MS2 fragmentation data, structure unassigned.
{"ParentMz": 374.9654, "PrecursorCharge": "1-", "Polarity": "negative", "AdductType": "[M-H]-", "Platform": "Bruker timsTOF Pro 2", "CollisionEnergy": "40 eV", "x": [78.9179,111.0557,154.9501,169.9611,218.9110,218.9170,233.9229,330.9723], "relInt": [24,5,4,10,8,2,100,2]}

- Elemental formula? C12H13BrN2O5S
- What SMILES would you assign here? CN1CC(NS(=O)(=O)c2ccc(C(=O)O)cc2Br)CC1=O
